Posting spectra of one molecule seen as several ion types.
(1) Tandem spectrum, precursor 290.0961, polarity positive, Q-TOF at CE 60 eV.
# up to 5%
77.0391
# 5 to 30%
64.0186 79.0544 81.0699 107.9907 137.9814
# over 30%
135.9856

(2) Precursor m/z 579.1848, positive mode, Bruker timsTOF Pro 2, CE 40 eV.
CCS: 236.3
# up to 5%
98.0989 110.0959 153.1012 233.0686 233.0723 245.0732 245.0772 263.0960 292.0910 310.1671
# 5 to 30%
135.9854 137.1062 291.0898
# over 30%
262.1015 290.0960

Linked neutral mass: 289.0888 from 290.0961 as [M+H]+; 289.0888 from 579.1848 as [2M+H]+
FORMULA	C14H15N3O2S
FRAGMENTS	from the [2M+H]+ precursor, 290.0960 C14H16N3O2S+, 262.1015 C13H16N3OS+, 153.1012 C8H13N2O+, 137.1062 C8H13N2+, 135.9854 C6H2NOS+
SMILES	N#Cc1csc(C(=O)N2CC(=O)NC3CCCCC32)c1
